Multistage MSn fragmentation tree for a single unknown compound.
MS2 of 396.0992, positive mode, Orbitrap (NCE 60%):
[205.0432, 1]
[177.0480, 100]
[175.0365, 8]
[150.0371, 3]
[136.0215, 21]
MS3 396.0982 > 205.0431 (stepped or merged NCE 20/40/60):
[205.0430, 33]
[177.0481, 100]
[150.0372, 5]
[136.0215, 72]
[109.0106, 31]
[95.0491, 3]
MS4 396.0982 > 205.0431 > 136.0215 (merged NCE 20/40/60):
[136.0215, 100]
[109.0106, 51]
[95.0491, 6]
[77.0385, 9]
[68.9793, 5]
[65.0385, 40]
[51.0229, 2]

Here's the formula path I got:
C18H17F3N3O2S+ -(C8H8F3NO)-> C10H9N2OS+ -(C3H3NO)-> C7H6NS+
adduct: [M+H]+
formula: C18H16F3N3O2S
smiles: CN(CC(=O)NCc1ccc(OC(F)(F)F)cc1)c1nc2ccccc2s1
